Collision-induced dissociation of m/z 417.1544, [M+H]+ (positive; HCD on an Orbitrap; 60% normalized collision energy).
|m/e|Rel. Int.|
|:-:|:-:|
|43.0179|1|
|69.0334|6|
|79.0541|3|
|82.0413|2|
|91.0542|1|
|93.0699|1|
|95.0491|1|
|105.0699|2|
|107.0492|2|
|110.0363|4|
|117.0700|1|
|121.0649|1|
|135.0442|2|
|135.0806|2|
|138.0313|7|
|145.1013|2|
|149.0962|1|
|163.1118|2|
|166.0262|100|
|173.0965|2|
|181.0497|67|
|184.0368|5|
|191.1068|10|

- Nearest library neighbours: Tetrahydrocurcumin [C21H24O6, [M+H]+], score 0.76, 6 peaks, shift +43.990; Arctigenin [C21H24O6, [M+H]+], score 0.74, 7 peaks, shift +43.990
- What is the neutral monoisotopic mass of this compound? 416.1471
- Possible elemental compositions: C22H24O8 (0.0 ppm), C18H21ClN8O2 (-1.1 ppm), C17H27F3O6S (-2.2 ppm), C15H30ClFN4O2S2 (-2.8 ppm), C19H24N6OS2 (+4.4 ppm); 89 CHNOPSFCl formulas within 5 ppm
- Empirical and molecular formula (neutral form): C22H24O8
- Give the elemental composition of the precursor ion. C22H25O8+
- Peak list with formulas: 191.1068 C12H15O2+; 181.0497 C9H9O4+; 166.0262 C8H6O4+
- Chemical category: Azaphilones
- Canonical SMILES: CC=CC1=CC2=C(CO1)C(=O)C(C)(O)C(OC(=O)c1c(O)cc(OC)c(O)c1C)C2
